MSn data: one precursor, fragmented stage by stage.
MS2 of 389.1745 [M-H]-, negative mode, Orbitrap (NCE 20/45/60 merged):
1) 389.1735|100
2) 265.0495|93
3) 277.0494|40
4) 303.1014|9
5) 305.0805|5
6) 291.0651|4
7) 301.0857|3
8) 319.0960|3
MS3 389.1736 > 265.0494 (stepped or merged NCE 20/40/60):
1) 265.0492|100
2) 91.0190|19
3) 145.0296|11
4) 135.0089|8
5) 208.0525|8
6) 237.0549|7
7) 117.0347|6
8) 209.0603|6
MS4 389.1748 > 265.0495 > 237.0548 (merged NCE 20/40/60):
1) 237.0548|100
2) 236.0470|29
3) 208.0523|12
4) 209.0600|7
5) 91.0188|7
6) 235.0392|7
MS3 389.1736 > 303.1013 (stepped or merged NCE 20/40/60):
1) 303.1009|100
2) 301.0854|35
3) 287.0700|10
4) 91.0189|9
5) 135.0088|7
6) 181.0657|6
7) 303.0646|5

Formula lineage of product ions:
C25H25O4- -(C9H16)-> C16H9O4- -(CO)-> C15H9O3-
C25H25O4- -(C5H10O)-> C20H15O3-
{"formula": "C25H26O4", "class": "Isoflav-2-enes", "smiles": "CC(C)=CCCC(C)=CCc1cc(-c2coc3cc(O)ccc3c2=O)ccc1O", "name": "Corylifol A", "reported_from": "Cullen corylifolium"}
